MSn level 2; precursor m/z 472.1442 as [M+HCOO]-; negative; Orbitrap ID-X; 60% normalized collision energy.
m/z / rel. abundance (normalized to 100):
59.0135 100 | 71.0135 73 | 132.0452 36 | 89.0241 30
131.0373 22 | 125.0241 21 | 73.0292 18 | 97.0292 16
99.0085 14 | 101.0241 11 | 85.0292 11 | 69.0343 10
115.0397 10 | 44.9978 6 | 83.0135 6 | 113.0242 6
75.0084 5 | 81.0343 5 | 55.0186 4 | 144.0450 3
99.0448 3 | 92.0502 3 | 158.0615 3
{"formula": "C19H25NO10", "smiles": "OCC1(O)COC(OCC2OC(Oc3c[nH]c4ccccc34)C(O)C(O)C2O)C1O"}
